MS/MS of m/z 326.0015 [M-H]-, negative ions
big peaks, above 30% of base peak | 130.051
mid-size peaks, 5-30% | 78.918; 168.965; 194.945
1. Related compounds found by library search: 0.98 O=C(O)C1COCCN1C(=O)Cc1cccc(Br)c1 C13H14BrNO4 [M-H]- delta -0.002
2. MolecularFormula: C13H14BrNO4
3. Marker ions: 78.918 = bromide
4. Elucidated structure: O=C(O)C1COCCN1C(=O)Cc1ccccc1Br
5. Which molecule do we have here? 4-[2-(2-bromophenyl)acetyl]morpholine-3-carboxylic acid
6. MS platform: Bruker timsTOF Pro 2
7. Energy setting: 40 eV
8. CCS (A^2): 188.7
